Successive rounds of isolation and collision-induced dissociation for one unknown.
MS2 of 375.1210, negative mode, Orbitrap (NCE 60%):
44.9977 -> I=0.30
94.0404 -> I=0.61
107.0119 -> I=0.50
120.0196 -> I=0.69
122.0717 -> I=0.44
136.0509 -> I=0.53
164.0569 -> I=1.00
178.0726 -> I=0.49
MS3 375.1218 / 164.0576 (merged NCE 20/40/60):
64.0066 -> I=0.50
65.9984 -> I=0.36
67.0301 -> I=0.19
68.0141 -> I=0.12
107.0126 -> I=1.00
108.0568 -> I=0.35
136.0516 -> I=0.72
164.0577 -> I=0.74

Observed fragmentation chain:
C16H16FN6O4-, minus C10H10FNO3 gives C6H6N5O-
Which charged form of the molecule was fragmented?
[M+HCOO]-
Assigned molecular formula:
C15H15FN6O2
Annotation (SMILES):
CCn1nnc2c(=O)n(CC(=O)NCc3ccc(F)cc3)cnc21
